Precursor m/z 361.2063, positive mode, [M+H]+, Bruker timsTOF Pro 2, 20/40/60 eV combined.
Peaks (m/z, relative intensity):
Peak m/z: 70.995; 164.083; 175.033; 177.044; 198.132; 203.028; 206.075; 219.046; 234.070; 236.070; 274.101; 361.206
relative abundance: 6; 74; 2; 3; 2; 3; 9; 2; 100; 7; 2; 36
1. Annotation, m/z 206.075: C10H12N3S+
2. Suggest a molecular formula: C19H28N4OS
3. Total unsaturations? 8
4. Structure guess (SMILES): Cc1nn(C)c(=O)c(-c2nc(CN(CCC(C)C)C3CC3)cs2)c1C
